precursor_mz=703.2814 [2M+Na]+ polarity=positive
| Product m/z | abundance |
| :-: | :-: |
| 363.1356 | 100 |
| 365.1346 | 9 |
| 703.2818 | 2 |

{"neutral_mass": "340.1457", "formula": "C16H24N2O4S", "instrument": "Bruker timsTOF Pro 2", "collision_energy": "20 eV", "ccs": "259.3"}
